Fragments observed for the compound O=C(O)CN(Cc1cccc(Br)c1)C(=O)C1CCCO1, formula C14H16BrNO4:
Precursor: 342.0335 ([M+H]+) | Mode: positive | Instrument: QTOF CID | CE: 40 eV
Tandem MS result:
strong | 168.965 [C7H6Br+]
medium | 71.050 [C4H7O+] / 90.047 [C7H6+]
weak | 89.039 [C7H5+]
CCS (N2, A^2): 169.4
